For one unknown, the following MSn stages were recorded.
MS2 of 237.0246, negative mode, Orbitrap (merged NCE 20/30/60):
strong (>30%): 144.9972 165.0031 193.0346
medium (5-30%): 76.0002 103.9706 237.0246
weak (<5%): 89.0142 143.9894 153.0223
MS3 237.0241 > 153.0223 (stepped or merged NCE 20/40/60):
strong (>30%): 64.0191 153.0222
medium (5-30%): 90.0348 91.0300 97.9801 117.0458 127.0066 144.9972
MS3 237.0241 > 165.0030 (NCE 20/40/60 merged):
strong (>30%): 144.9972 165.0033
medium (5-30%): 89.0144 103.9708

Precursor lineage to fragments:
C8H8ClF2N2O2- -(CH2F2O2)-> C7H6ClN2-
C8H8ClF2N2O2- -(C3H4O2)-> C5H4ClF2N2-
{"adduct": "[M-H]-", "formula": "C8H9ClF2N2O2", "smiles": "C(C)(C(=O)O)n1nc(C(F)F)c(Cl)c1C"}
